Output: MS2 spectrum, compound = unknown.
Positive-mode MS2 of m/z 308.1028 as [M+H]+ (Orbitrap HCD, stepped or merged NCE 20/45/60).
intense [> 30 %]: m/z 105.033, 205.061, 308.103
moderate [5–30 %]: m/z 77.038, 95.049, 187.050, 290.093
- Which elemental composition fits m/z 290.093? C17H12N3O2+
- Key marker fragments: 105.033 = benzoyl; 77.038 = phenyl
- Molecular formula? C17H13N3O3
- Canonical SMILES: Cc1nc(NC(=O)c2ccccc2)nc2cc3c(cc12)OCO3
